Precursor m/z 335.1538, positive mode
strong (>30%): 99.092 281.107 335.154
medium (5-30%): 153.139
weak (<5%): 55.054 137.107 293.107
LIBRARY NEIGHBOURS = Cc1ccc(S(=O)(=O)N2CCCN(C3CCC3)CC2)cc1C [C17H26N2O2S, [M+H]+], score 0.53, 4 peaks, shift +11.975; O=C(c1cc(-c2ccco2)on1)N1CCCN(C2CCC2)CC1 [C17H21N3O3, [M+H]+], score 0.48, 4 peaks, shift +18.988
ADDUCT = [M+H]+
FORMULA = C16H22N4O2S
FRAGMENTS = 281.107 C12H17N4O2S+; 153.139 C9H17N2+; 99.092 C5H11N2+
SMILES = c12ccccc1NC(CN1CCN(CC3CC3)CC1)=NS2(=O)=O
INSTRUMENT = Orbitrap ID-X
COLLISION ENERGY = NCE 20%
